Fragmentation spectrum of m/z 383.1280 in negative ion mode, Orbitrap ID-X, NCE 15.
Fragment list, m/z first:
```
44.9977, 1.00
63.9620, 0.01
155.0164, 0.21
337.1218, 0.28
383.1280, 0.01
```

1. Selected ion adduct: [M+HCOO]-
2. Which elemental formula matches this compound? C16H22N2O4S
3. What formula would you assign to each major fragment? 337.1218 C16H21N2O4S-
4. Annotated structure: c1ccc(CS(=O)(=O)C2CCN(C(=O)CNC(C)=O)CC2)cc1
